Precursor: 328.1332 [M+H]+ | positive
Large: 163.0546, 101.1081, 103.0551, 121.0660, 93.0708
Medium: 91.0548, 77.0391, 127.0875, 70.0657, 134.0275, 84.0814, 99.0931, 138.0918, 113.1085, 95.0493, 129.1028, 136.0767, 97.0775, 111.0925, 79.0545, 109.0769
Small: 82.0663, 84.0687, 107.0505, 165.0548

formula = C14H21N3O4S
precursor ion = C14H22N3O4S+
smiles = CCC1C(=O)NCCN1S(=O)(=O)N1CCCC1c1ccco1
instrument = Bruker timsTOF Pro 2
collision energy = 40 eV
ccs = 163.4
